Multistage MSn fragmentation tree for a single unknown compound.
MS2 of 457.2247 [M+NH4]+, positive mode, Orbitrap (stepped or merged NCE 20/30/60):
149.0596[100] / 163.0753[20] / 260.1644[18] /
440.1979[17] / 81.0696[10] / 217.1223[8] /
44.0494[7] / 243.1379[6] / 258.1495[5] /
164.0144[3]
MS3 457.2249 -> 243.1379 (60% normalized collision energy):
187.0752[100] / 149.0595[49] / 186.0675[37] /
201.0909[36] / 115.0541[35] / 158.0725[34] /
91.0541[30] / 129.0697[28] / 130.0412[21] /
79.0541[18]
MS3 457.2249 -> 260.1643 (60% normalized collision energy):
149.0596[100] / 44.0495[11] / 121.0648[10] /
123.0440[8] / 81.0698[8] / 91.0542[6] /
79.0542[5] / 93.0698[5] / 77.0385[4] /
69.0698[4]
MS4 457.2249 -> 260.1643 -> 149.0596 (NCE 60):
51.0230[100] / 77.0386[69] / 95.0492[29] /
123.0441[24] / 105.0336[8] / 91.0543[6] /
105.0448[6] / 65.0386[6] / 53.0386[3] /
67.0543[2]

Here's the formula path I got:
C24H30FN4O4+ -(C8H11FN4O2)-> C16H19O2+
C24H30FN4O4+ -(C8H8FN3O2)-> C16H22NO2+ -(C7H13N)-> C9H9O2+
formula: C24H26FN3O4
smiles: CC1c2cc3c(cc2C2(CCCC2)CN1C(=O)Nc1ccc(F)c(C(N)=O)c1)OCCO3
